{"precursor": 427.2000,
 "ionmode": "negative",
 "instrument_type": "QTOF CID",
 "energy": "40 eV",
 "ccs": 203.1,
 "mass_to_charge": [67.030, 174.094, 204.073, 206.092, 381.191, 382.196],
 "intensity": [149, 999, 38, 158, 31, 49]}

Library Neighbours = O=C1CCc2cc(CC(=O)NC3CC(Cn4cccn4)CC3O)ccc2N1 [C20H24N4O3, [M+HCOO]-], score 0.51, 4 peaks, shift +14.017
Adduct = [M+HCOO]-
Candidate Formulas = C17H34O7S (-1.9 ppm), C21H26N4O3 (+3.4 ppm), C11H24F2N10O3 (+4.5 ppm), C13H25F3N8O2 (-9.1 ppm); 59 CHNOPSFCl formulas within 10 ppm
Formula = C21H26N4O3
Smiles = C1CC(=O)N(c2cccc(CC(=O)NC3CC(Cn4ccnc4)CC3O)c2)C1
